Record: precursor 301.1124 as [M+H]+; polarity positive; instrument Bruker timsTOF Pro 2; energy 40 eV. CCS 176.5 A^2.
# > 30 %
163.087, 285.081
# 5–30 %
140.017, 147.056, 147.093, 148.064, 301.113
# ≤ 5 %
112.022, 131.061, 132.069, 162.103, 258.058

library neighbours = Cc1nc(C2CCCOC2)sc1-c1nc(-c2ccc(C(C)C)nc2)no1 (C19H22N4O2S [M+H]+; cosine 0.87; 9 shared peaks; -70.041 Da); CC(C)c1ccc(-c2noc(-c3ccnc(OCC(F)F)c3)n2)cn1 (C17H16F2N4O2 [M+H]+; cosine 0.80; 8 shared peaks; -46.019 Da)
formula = C15H16N4OS
fragments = 285.081 C14H13N4OS+, 162.103 C9H12N3+, 112.022 C5H6NS+
smiles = c1(-c2nc(-c3ccc(C(C)C)nc3)no2)sc(C)nc1C
